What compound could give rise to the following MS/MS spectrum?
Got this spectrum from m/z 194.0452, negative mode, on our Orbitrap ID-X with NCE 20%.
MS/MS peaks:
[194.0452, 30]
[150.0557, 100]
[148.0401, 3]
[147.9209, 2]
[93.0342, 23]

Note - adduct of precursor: [M-H]-
Neutral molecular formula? C9H9NO4
What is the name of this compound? 3-hydroxyhippuric acid
Annotated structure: O=C(O)CNC(=O)c1cccc(O)c1
